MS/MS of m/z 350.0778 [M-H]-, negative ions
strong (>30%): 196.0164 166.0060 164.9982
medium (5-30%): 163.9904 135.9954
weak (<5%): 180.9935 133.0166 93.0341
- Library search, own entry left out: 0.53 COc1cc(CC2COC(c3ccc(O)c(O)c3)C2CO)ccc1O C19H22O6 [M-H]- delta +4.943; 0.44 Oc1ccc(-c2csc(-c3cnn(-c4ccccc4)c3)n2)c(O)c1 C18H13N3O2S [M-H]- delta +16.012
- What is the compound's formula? C15H17ClF3NO3
- Identify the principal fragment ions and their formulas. 196.0164 C9H7ClNO2-, 166.0060 C8H5ClNO-, 163.9904 C8H3ClNO-, 135.9954 C7H3ClN-, 93.0341 C6H5O-
- Index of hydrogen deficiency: 6
- Annotation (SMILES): COCc1cc(Cl)ccc1NC(=O)C1(C(F)(F)F)CCOCC1
- Which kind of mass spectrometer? Orbitrap ID-X
- CE: NCE 60%
